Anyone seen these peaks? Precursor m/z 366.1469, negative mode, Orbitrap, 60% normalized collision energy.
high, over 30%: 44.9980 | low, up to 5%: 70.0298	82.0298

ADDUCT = [M+HCOO]-
NEUTRAL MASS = 321.1489
FORMULA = C16H20FN3O3
RDBE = 8
SMILES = COc1cc(F)cc(CNC(=O)N2CCN(C3CC3)C(=O)C2)c1
